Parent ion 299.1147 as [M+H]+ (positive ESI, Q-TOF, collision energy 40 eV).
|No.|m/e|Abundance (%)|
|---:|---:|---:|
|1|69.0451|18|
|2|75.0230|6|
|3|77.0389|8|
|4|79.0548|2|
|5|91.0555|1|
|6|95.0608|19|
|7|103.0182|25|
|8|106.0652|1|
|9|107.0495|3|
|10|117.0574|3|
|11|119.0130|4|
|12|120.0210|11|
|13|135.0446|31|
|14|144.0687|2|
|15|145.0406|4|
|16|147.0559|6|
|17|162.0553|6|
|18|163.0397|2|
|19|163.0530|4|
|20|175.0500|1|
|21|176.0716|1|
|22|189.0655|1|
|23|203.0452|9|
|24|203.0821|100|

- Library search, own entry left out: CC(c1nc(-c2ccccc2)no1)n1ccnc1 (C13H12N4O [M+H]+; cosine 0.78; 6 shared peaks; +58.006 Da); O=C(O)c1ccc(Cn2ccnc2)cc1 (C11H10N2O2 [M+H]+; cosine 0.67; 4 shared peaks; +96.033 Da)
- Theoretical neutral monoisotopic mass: 298.1066
- Give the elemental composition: C15H14N4O3
- Fragment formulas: 203.0821 C11H11N2O2+; 203.0452 C10H7N2O3+; 135.0446 C8H7O2+; 103.0182 C7H3O+; 95.0608 C5H7N2+; 77.0389 C6H5+; 75.0230 C6H3+; 69.0451 C3H5N2+
- Assigned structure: COC(=O)c1ccc(-c2noc(C(C)n3ccnc3)n2)cc1
